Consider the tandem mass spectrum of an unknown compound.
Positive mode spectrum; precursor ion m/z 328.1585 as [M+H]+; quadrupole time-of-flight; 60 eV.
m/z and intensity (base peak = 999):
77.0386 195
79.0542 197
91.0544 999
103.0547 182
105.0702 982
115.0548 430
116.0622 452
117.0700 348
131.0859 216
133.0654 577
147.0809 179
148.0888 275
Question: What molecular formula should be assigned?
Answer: C16H25NO4S
Question: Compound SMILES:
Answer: COc1cc(C)c(S(=O)(=O)NCC2CCCO2)cc1C(C)C
